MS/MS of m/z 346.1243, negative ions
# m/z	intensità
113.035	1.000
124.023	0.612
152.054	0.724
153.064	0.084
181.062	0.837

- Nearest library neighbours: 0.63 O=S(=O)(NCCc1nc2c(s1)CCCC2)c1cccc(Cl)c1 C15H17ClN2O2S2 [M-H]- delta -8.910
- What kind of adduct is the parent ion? [M-H]-
- Candidate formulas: C10H21N9OS2 (+1.5 ppm), C17H21N3O3S (+3.5 ppm), C9H25N5O5S2 (+5.4 ppm), C18H14FN7 (+6.1 ppm), C10H22FN3O9 (-7.0 ppm); 70 CHNOPSFCl formulas within 10 ppm
- What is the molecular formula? C17H21N3O3S
- Formula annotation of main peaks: 181.062 C8H9N2O3-, 153.064 C8H11NS-, 152.054 C8H10NS-, 124.023 C6H6NS-, 113.035 C4H5N2O2-
- Deduced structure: CC(NC(=O)c1ccoc1)C(=O)NCCc1nc2c(s1)CCCC2
- Which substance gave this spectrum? 2-[(furan-3-yl)formamido]-N-[2-(4,5,6,7-tetrahydro-1,3-benzothiazol-2-yl)ethyl]propanamide
- Instrument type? Bruker timsTOF Pro 2
- Energy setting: 40 eV
- CCS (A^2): 190.9
